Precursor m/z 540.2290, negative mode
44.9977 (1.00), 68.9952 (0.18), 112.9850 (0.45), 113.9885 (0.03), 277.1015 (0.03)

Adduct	[M+HCOO]-
Formula	C26H33N5O3S
Fragments	277.1015 C14H17N2O2S-
Name	3-{5-[(4-METHYLPIPERIDIN-1-YL)SULFONYL]-1H-INDOL-1-YL}-1-[4-(PYRIDIN-2-YL)PIPERAZIN-1-YL]PROPAN-1-ONE
Smiles	CC1CCN(S(=O)(=O)c2ccc3c(ccn3CCC(=O)N3CCN(c4ccccn4)CC3)c2)CC1
Instrument	Orbitrap ID-X
Collision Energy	merged NCE 15/20/60
